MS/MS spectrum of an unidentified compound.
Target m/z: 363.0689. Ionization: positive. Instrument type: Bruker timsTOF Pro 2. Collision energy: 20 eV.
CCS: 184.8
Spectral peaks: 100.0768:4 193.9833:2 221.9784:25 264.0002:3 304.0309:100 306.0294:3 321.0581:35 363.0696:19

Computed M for [M+H]+: 363.0689 - 1.0073 = 362.0616
Mass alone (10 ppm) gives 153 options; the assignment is C16H15ClN4O2S, error +3.3 ppm, RDBE 11.
How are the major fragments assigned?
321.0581 C14H14ClN4OS+, loss of ketene (C2H2O)
304.0309 C14H11ClN3OS+, loss of C2H5NO
100.0768 C5H10NO+, loss of C11H6ClN3OS
Everything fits CC(=O)NC(C)(C)c1noc(-c2cnc(-c3ccccc3Cl)s2)n1, a C16H15ClN4O2S molecule.
